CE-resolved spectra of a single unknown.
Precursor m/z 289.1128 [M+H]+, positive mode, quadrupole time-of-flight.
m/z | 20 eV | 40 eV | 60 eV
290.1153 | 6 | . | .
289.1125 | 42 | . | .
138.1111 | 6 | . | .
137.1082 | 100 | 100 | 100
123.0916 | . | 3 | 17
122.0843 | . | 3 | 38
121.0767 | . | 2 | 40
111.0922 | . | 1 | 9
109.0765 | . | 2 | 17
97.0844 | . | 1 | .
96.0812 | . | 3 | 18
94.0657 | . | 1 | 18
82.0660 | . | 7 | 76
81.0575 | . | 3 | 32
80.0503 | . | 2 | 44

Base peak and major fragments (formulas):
137.1082 C8H13N2+; 123.0916 C7H11N2+; 122.0843 C7H10N2+; 121.0767 C7H9N2+; 109.0765 C6H9N2+; 94.0657 C6H8N+; 80.0503 C5H6N+
Candidate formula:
C14H16N4OS
So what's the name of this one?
3-(thiophen-3-yl)-5-[1-(1,3,5-trimethyl-1H-pyrazol-4-yl)ethyl]-1,2,4-oxadiazole
Q: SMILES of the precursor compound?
Cc1nn(C)c(C)c1C(C)c1nc(-c2ccsc2)no1
